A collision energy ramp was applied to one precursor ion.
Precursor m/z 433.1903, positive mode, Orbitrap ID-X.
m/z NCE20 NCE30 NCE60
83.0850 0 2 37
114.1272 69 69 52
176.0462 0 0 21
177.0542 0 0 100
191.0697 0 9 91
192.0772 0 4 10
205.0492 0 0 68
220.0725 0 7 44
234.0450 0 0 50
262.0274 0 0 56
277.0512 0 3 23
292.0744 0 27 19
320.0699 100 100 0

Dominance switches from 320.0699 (C14H14N3O4S+) to 177.0542 (C10H9O3+) across the collision energy range.
Anyone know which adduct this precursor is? [M+H]+
Formula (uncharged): C21H28N4O4S
Best-matching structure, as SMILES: COc1ccc(C(c2sc3ncnn3c2O)N(C)C2CCCCC2)c(OC)c1OC
